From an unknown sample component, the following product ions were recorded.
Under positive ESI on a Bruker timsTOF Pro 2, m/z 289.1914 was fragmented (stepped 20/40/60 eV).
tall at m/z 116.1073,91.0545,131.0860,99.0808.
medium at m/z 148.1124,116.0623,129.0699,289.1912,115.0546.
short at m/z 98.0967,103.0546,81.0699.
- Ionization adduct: [M+H]+
- Proposed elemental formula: C17H24N2O2
- Predicted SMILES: CC(NC(=O)NC(c1ccccc1)C1CC1)C1CCCO1
